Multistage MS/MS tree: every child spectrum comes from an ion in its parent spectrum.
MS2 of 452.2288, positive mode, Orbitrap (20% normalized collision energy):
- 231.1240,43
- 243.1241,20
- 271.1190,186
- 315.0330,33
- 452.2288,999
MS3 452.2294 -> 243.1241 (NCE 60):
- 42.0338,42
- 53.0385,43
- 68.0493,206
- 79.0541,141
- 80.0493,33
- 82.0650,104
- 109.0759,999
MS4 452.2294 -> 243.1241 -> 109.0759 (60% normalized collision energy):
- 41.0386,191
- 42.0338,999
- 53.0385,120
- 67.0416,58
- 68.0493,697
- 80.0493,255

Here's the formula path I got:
C24H30N5O4+ -(C11H15NO3)-> C13H15N4O+ -(C7H6N2O)-> C6H9N2+
Adduct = [M+H]+
Formula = C24H29N5O4
Smiles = COc1ccc(CCNC(=O)Cn2c(-n3nc(C)cc3C)nc3c(c2=O)CCC3)cc1OC
